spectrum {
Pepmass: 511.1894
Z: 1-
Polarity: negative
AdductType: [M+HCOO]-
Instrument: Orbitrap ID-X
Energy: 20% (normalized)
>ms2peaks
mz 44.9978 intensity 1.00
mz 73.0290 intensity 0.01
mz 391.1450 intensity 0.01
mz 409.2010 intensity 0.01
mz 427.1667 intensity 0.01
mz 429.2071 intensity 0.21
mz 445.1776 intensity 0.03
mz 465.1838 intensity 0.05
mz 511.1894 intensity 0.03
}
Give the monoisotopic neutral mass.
466.1922
Give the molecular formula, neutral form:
C25H32ClFO5
Main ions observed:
465.1838 C25H31ClFO5-, 429.2071 C25H30FO5-, 44.9978 CHO2-
Structural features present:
ester; ketone; alcohol; steroid-type tetracycle
Annotated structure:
CCC(=O)OC1(C(=O)CCl)C(C)CC2C3CCC4=CC(=O)C=CC4(C)C3(F)C(O)CC21C
What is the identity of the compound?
Clobetasol propionate
